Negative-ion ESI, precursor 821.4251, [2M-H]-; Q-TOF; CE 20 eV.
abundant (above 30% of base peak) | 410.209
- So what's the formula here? C23H29N3O4
